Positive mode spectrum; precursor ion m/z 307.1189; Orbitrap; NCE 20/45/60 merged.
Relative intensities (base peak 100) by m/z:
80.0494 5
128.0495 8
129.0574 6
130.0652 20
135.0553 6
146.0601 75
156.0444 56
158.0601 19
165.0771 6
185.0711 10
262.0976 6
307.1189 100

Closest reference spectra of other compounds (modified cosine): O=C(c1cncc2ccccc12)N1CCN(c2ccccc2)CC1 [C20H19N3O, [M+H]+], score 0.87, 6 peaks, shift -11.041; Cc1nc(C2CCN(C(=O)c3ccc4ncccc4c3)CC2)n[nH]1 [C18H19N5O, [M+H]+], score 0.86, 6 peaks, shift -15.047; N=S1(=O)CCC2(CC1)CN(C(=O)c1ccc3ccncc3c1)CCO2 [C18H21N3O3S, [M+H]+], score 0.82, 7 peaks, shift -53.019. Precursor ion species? [M+H]+. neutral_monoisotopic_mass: 306.1117. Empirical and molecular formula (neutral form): C17H14N4O2. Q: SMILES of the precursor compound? O=C(c1cncc2ccccc12)N1CCc2c(nc[nH]c2=O)C1.
